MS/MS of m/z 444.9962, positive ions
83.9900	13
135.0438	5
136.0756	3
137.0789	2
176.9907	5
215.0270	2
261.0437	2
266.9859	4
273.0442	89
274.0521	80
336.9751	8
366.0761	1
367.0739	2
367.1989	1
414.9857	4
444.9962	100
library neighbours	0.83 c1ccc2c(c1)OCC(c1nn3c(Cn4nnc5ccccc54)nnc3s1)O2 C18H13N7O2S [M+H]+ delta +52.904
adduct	[M+H]+
formula	C18H13BrN4O3S
fragments	414.9857 C17H12BrN4O2S+, 336.9751 C12H10BrN4OS+, 273.0442 C12H9N4O2S+, 135.0438 C8H7O2+
smiles	Brc1ccc(OCc2nnc3sc(C4COc5ccccc5O4)nn23)cc1
instrument	Orbitrap ID-X
collision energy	20% (normalized)
